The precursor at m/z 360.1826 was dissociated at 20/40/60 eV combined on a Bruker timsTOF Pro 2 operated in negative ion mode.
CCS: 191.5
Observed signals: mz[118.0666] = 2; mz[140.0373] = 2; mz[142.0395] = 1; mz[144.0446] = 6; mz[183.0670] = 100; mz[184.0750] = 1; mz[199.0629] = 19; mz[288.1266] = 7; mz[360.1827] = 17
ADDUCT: [M-H]-
FORMULA: C21H23N5O
PRECURSOR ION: C21H22N5O-
SMILES: c1ccc2c(c1)nc(N(Cc1ccccc1)CC(C)(C)O)n1nc(C)nc21
